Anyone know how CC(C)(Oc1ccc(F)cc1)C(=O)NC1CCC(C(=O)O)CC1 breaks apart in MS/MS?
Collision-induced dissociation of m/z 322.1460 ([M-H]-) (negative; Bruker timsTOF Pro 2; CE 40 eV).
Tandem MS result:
110.041 (24), 111.025 (100), 152.071 (3), 210.113 (13), 236.109 (5)
CCS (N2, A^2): 187.5
